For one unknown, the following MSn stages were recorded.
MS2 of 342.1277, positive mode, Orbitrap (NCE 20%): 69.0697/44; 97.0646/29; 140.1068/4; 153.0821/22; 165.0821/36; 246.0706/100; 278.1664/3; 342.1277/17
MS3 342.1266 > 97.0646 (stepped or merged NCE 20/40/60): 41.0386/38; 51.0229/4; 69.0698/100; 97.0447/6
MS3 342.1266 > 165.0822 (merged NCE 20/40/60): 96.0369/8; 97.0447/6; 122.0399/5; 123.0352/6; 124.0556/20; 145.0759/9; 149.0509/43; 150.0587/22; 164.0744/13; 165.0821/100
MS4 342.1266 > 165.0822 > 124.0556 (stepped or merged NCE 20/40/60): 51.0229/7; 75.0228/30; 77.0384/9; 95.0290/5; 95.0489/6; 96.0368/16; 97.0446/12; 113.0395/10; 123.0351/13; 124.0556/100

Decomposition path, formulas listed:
C15H21FN3O3S+ -(C9H12FN3O2S)-> C6H9O+
C15H21FN3O3S+ -(C6H11NO3S)-> C9H10FN2+ -(C2H3N)-> C7H7FN+
{"adduct": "[M+H]+", "formula": "C15H20FN3O3S", "smiles": "CN1c2ccc(F)cc2N(CCNC(=O)C2CCCC2)S1(=O)=O"}
